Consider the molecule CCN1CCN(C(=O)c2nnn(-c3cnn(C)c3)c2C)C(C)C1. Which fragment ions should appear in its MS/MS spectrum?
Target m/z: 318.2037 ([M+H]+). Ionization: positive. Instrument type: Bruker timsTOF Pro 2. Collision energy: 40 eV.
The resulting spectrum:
[[164.083, 0.95] = C8H10N3O+, [162.103, 0.21], [162.067, 0.88] = C8H8N3O+, [137.072, 0.78] = C7H9N2O+, [136.088, 0.13], [135.056, 0.21], [134.072, 0.52], [125.108, 0.12] = C7H13N2+, [124.088, 0.16], [122.072, 1.00], [112.100, 0.16] = C6H12N2+, [109.077, 0.30] = C6H9N2+, [108.056, 0.20], [107.061, 0.24] = C6H7N2+, [98.097, 0.19] = C6H12N+, [84.082, 0.19] = C5H10N+]
